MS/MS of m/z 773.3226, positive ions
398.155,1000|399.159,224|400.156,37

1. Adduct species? [2M+Na]+
2. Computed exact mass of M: 375.1657
3. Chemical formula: C18H24F3NO4
4. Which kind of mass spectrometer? Bruker timsTOF Pro 2
5. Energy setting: 60 eV
6. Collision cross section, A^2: 270.6
